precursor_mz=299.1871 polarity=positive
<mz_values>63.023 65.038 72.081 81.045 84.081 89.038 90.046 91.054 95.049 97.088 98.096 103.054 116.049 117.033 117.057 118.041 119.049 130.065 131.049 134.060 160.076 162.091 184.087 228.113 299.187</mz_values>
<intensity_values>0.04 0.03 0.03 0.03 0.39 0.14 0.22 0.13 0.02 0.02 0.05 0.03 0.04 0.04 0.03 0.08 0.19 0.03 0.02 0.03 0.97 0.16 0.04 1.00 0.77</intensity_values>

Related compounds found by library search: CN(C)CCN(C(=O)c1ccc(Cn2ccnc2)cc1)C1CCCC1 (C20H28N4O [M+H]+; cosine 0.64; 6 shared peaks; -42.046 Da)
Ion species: [M+H]+
MolecularFormula: C17H22N4O
What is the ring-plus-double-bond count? 9
Which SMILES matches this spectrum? O=C(NCCN1CCCC1)c1cccc(Cn2ccnc2)c1
Instrument: Orbitrap ID-X, MSn scans merged into one pseudo-MS2
Energy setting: stepped or merged NCE 20/30/40/60
